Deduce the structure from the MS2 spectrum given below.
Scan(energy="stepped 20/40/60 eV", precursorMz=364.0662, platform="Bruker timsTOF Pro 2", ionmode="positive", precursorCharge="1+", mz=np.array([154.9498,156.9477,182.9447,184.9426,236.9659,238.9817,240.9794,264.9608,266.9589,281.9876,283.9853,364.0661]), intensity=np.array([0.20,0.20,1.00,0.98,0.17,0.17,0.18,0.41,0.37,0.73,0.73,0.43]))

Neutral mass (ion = [M+H]+): 364.0662 - 1.0073 = 363.0589 Da.
Allowing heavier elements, C16H18BrN3O2 fits at +1.9 ppm (RDBE 9).
Fragment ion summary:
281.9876 C10H9BrN3O2+, loss of C6H10
264.9608 C10H6BrN2O2+, loss of C6H13N
238.9817 C9H8BrN2O+, loss of C7H11NO
236.9659 C9H6BrN2O+, loss of C7H13NO
154.9498 C6H4Br+, loss of C10H15N3O2
All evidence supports C16H18BrN3O2 with the connectivity O=C(Cc1noc(-c2ccccc2Br)n1)NC1CCCCC1.
